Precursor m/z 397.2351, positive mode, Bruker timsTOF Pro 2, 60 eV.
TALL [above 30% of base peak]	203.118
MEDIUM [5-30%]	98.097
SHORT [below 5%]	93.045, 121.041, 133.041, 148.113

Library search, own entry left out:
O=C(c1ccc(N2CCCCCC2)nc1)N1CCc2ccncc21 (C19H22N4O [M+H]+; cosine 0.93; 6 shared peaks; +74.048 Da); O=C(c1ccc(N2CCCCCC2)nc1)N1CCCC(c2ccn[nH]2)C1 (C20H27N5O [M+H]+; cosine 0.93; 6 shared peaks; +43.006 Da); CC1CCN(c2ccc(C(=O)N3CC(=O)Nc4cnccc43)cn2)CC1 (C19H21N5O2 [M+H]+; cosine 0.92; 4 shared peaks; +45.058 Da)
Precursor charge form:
[M+H]+
Formulas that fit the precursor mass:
C21H28N6O2 (+1.1 ppm), C18H29FN6O3 (-1.8 ppm), C19H38Cl2N2O2 (-8.1 ppm); 55 CHNOPSFCl formulas within 10 ppm
Neutral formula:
C21H28N6O2
What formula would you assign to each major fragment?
203.118 C12H15N2O+, 98.097 C6H12N+
Resolved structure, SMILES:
NC(=O)c1cc(C2CCCN(C(=O)c3ccc(N4CCCCCC4)nc3)C2)[nH]n1
Compound:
3-{1-[6-(azepan-1-yl)pyridine-3-carbonyl]piperidin-3-yl}-1H-pyrazole-5-carboxamide
